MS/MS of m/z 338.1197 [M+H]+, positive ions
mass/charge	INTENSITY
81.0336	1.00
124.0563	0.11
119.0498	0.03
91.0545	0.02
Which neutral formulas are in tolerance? C20H16FNO3 (+3.0 ppm), C17H20FNO3S (-7.0 ppm), C11H20ClN5O5 (-8.5 ppm), C17H18ClF2N3 (-9.8 ppm); 63 CHNOPSFCl formulas within 10 ppm
Anyone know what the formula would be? C20H16FNO3
Key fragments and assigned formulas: 124.0563 C7H7FN+, 81.0336 C5H5O+
Resolved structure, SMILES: O=C(C1Cc2ccccc2O1)N(Cc1ccco1)c1cccc(F)c1
Instrument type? Bruker timsTOF Pro 2
Collision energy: 40 eV
Collision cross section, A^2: 175.4
